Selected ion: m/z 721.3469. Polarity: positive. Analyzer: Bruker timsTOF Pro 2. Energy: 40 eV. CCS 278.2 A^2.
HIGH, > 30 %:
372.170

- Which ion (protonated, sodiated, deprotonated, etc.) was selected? [2M+Na]+
- Which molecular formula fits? C21H23N3O2
